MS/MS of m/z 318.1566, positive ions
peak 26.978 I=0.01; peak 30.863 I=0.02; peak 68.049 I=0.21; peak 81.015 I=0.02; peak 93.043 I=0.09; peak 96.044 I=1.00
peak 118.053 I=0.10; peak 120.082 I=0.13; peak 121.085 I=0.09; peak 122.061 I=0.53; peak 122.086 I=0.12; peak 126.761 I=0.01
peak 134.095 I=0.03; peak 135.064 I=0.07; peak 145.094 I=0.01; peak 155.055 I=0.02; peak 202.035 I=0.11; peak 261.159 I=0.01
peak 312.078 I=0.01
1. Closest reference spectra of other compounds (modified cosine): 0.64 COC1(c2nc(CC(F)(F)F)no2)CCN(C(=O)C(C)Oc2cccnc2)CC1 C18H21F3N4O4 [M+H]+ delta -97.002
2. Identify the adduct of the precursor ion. [M+H-NH3]+
3. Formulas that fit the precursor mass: C10H25F3N6OS (-1.2 ppm), C15H22N6O3 (+1.6 ppm), C10H22F4N6O2 (+5.5 ppm), C17H31ClO2S (+7.6 ppm), C16H31O3PS (+8.1 ppm); 35 CHNOPSFCl formulas within 10 ppm
4. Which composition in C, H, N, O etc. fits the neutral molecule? C15H22N6O3
5. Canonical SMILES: n1oc(Cn2nnc(C(=O)NC(C)(C(N)=O)C(C)C)c2C)cc1C
6. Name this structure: 2,3-dimethyl-2-({5-methyl-1-[(3-methyl-1,2-oxazol-5-yl)methyl]-1H-1,2,3-triazol-4-yl}formamido)butanamide
7. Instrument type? Bruker timsTOF Pro 2
8. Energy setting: 60 eV
9. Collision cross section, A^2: 184.5
